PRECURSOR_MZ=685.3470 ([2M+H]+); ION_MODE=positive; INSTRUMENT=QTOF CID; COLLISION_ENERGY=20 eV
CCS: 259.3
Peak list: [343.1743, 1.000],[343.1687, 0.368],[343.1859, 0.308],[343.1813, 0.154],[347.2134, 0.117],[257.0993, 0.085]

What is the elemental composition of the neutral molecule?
C18H22N4O3
What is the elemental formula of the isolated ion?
C36H45N8O6+
